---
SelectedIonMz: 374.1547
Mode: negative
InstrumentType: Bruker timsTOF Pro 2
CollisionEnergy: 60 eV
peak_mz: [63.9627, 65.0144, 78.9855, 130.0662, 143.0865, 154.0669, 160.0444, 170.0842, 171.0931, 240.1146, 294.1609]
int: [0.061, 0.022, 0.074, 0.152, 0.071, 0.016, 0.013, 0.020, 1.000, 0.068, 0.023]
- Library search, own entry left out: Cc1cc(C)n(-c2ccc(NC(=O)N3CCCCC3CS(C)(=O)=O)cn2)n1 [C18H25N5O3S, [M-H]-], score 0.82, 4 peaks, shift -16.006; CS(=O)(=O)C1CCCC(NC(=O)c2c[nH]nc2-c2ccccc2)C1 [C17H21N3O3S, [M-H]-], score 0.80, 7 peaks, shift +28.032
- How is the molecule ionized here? [M-H]-
- What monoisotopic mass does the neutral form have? 375.1617
- Which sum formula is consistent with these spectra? C19H25N3O3S
- Major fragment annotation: 240.1146 C14H14N3O-, 171.0931 C11H11N2-, 78.9855 CH3O2S-
- SMILES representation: Cc1ccc(-c2cc(C(=O)NC3CCC(S(C)(=O)=O)CC3)[nH]n2)cc1C
